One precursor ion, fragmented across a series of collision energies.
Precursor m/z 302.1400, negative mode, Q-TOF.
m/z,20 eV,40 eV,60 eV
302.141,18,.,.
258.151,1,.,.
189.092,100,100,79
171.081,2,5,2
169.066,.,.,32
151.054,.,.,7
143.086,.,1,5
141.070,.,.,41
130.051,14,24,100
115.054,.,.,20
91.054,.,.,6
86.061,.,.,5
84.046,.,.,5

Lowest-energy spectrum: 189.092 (C12H13O2-) on top. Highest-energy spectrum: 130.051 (C5H8NO3-) on top.
adduct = [M-H]-
fragments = 189.092 C12H13O2-; 169.066 C12H9O-; 141.070 C11H9-; 130.051 C5H8NO3-; 115.054 C9H7-
formula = C17H21NO4
smiles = O=C(O)C1COCCN1C(=O)CC1CCc2ccccc2C1
